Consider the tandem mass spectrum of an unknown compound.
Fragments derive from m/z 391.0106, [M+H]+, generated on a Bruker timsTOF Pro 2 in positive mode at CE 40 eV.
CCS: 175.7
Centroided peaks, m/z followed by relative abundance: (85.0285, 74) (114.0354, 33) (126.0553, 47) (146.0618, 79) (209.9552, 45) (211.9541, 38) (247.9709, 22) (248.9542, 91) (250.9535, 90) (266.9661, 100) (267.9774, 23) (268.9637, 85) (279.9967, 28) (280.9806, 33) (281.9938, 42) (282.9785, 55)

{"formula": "C14H13BrF2N2O4", "smiles": "COC(=O)C1=C(C)NC(=O)NC1c1cc(Br)ccc1OC(F)F"}
